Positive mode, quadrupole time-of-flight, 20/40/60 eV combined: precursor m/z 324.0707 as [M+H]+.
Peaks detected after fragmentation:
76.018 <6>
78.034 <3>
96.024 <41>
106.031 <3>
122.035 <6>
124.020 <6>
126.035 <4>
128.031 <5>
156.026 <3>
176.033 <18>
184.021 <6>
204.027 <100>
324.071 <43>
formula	C13H8F3N5O2
precursor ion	C13H9F3N5O2+
smiles	c1(-c2cccnc2OCC(F)(F)F)nc(-c2cnccn2)no1
